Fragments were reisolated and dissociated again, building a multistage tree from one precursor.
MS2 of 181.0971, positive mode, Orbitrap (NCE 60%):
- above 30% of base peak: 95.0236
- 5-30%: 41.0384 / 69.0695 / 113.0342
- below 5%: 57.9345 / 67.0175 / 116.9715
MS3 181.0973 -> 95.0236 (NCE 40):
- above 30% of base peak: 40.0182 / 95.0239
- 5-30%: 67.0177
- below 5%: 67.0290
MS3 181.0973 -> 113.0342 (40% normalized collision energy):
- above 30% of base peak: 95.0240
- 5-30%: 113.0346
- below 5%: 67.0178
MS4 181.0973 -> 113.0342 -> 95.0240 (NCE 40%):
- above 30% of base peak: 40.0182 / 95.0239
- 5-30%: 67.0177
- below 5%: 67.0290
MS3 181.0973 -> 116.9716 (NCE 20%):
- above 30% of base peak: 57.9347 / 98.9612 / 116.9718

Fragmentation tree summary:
C9H13N2O2+ -(C5H10O)-> C4H3N2O+
C9H13N2O2+ -(C5H8)-> C4H5N2O2+ -(H2O)-> C4H3N2O+
adduct: [M+H]+
formula: C9H12N2O2
smiles: O=C(O)c1ccnn1C1CCCC1
